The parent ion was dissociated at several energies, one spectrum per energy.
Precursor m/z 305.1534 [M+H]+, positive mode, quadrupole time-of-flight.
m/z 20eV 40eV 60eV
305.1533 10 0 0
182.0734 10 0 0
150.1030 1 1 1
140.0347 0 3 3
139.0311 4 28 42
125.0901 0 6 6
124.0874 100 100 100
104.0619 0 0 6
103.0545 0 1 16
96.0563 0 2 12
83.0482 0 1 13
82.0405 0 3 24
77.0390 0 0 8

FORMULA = C16H21ClN4
SMILES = Cc1ccc(CNC(C)c2nnc3n2CCCC3)cc1Cl
